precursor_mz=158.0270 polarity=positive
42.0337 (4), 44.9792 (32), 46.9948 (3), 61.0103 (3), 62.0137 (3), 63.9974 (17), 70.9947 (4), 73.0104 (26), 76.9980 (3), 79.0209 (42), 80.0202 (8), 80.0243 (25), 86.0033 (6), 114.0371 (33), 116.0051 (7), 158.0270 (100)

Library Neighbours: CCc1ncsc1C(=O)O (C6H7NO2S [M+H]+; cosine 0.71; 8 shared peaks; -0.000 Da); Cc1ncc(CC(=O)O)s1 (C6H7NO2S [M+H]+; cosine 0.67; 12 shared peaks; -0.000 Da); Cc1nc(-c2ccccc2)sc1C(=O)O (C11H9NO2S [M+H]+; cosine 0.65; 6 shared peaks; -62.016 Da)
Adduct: [M+H]+
Candidate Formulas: C6H7NO2S (-0.2 ppm), C4HF2N5 (-1.8 ppm)
Formula: C6H7NO2S
Precursor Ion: C6H8NO2S+
Fragments: 114.0371 C5H8NS+
Groups: carboxylic acid; thiazole
Name: 2,4-Dimethylthiazole-5-carboxylic acid
Smiles: Cc1nc(C)c(C(=O)O)s1
Instrument: Orbitrap ID-X, MSn scans merged into one pseudo-MS2
Collision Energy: NCE 20/40/45/60 merged
